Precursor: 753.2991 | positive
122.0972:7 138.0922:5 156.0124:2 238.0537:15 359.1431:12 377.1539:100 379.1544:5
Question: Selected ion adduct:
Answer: [2M+H]+
Question: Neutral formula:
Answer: C19H24N2O4S
Question: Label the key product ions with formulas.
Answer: 238.0537 C11H12NO3S+, 138.0922 C8H12NO+, 122.0972 C8H12N+
Question: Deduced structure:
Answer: O=C(Nc1ccc(S(=O)(=O)N2CC3CC4CC3C2C4O)cc1)C1CCC1
Question: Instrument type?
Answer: Bruker timsTOF Pro 2
Question: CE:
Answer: 20/40/60 eV combined
Question: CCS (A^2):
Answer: 269.3
